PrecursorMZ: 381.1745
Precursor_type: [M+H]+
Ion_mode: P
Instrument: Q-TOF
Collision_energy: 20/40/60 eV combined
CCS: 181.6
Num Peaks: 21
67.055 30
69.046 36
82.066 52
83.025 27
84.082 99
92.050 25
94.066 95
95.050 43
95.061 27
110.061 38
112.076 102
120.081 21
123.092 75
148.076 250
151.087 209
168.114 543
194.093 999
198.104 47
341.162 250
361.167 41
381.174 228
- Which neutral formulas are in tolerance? C17H27ClF2N2O3 (-1.6 ppm), C18H22F2N4O3 (+3.2 ppm), C24H20N4O (+9.2 ppm); 87 CHNOPSFCl formulas within 10 ppm
- Formula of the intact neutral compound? C18H22F2N4O3
- What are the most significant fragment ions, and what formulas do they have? 341.162 C18H21N4O3+, 112.076 C6H10NO+, 95.050 C6H7O+, 84.082 C5H10N+, 82.066 C5H8N+
- Which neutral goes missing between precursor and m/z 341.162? F2H2
- RDBE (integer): 9
- Molecular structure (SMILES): Cc1noc(C2CCN(C(=O)NCCc3ccccc3OC(F)F)CC2)n1
